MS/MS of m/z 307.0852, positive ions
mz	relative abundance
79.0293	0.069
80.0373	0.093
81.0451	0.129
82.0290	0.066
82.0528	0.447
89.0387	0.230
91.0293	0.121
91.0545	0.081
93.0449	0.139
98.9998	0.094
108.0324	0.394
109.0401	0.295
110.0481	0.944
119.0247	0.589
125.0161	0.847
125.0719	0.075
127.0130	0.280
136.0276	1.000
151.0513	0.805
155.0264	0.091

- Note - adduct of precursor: [M+H]+
- Anyone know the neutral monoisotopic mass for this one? 306.0771
- Suggest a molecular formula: C15H15ClN2O3
- What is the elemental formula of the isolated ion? C15H16ClN2O3+
- Major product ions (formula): 136.0276 C6H4N2O2+, 125.0161 C7H6Cl+, 119.0247 C6H3N2O+, 110.0481 C5H6N2O+, 82.0528 C4H6N2+
- Number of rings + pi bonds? 9
- Functional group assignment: amide, methoxy, benzene ring, pyridine, aryl chloride
- Inferred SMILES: COc1ccc(NC(=O)Cc2cc(Cl)ccc2OC)cn1
- Name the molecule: 2-(5-chloro-2-methoxyphenyl)-N-(6-methoxypyridin-3-yl)acetamide
- MS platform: Bruker timsTOF Pro 2
- Energy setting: 60 eV
- CCS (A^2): 172.9
